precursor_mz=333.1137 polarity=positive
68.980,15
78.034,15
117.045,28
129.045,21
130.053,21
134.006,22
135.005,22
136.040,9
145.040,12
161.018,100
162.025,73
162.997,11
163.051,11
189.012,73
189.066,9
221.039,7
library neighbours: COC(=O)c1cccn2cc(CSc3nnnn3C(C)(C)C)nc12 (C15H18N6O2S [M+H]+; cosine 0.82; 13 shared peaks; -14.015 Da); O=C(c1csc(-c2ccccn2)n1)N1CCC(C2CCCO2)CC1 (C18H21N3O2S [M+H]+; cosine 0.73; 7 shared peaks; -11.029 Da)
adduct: [M+H]+
neutral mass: 332.1055
formula: C14H16N6O2S
groups: ester; methoxy; thioether; pyridine; imidazole
smiles: COC(=O)c1cccn2cc(CSc3nnnn3C(C)C)nc12
name: methyl 2-({[1-(propan-2-yl)-1H-1,2,3,4-tetrazol-5-yl]sulfanyl}methyl)imidazo[1,2-a]pyridine-8-carboxylate
instrument: Bruker timsTOF Pro 2
collision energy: 60 eV
